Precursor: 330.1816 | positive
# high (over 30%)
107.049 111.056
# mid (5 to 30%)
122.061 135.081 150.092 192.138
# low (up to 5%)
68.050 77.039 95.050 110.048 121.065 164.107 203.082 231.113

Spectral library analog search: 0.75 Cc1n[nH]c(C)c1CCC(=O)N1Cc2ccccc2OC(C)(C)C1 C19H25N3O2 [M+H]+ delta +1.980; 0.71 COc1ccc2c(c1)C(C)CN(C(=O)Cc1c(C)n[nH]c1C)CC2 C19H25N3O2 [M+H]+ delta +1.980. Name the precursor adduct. [M+H]+. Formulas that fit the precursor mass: C18H23N3O3 (+1.2 ppm), C15H24FN3O4 (-2.3 ppm), C10H27N5O5S (+3.1 ppm), C16H20FN7 (-6.4 ppm); 36 CHNOPSFCl formulas within 10 ppm. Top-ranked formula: C18H23N3O3. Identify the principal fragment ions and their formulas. 192.138 C12H18NO+; 150.092 C9H12NO+; 135.081 C9H11O+; 111.056 C5H7N2O+; 107.049 C7H7O+. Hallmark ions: 107.049 = hydroxybenzyl. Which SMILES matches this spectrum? C(c1ccc(OCC)cc1)N(C(=O)c1ccnc(OC)n1)C(C)C. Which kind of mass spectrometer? Bruker timsTOF Pro 2. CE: 40 eV. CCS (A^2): 179.0.
